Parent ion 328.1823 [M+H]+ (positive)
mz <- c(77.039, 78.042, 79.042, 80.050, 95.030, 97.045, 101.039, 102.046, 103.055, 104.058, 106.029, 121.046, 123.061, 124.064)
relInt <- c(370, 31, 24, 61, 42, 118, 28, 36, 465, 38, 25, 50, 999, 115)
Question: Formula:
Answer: C19H22FN3O
Question: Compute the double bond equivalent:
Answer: 10
Question: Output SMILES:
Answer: Cc1ccc(F)cc1CN1CCCN(C(=O)c2ccncc2)CC1
Question: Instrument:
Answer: Bruker timsTOF Pro 2
Question: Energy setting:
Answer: 60 eV
Question: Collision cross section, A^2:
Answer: 175.9
